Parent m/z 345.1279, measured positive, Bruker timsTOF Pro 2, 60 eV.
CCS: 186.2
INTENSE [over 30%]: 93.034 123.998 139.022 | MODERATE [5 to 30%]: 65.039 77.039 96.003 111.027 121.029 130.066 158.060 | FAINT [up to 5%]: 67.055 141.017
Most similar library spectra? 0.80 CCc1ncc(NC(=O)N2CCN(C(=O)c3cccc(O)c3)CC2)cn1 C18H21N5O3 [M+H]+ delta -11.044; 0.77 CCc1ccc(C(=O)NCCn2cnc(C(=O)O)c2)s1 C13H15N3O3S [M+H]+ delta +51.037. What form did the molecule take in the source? [M+H]+. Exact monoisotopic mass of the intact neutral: 344.1195. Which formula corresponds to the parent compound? C18H20N2O3S. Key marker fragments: 77.039 = phenyl. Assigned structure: CCc1ccc(C(=O)N2CCN(C(=O)c3cccc(O)c3)CC2)s1. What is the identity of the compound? 3-[4-(5-ethylthiophene-2-carbonyl)piperazine-1-carbonyl]phenol.
